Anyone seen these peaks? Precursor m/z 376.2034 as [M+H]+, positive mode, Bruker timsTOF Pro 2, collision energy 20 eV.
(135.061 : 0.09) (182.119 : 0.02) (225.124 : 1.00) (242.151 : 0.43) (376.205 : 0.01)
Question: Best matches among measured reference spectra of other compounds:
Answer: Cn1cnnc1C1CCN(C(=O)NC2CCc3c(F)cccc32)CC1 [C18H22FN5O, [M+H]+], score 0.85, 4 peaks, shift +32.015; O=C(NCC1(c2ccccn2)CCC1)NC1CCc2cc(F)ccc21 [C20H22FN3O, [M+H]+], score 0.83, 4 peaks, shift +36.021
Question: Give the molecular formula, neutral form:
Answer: C20H26FN3O3
Question: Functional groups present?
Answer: amide; urea; benzene ring; piperidine; morpholine; aryl fluoride
Question: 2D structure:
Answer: C1CN(C(=O)NC2CCc3c(F)cccc32)CCC1C(=O)N1CCOCC1
